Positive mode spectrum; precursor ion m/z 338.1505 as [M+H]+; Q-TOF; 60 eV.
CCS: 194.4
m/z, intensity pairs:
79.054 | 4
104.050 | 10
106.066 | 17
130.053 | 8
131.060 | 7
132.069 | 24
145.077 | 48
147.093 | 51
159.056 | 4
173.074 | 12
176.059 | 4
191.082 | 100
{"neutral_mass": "337.1426", "precursor_ion": "C19H20N3O3+", "fragments": "191.082 C10H11N2O2+; 147.093 C9H11N2+; 145.077 C9H9N2+; 132.069 C8H8N2+; 131.060 C8H7N2+; 130.053 C8H6N2+; 106.066 C7H8N+; 104.050 C7H6N+", "formula": "C19H19N3O3", "rdbe": "12", "groups": "ester, amide, benzene ring, imidazole", "smiles": "Cc1nc2cc(C(=O)OCC(=O)NCc3ccccc3)ccc2n1C"}
